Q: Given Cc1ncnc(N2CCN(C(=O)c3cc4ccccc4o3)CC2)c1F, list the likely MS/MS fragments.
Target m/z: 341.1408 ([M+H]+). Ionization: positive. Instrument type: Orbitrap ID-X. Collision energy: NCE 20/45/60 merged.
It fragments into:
[70.0649,4] | [89.0384,5] | [127.0664,3] | [145.0282,79] | [154.0773,3] | [214.0863,58] | [216.0767,4] | [341.1402,100]
